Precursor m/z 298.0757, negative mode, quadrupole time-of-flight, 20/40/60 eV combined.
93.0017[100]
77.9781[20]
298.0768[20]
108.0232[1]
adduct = [M-H]-
formula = C13H17NO5S
fragments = 93.0017 C2H5O2S-; 77.9781 CH2O2S-
groups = amide; sulfone; benzene ring
smiles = CC(NC(=O)CS(C)(=O)=O)c1ccc2c(c1)OCCO2
name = N-[1-(2,3-dihydro-1,4-benzodioxin-6-yl)ethyl]-2-methanesulfonylacetamide
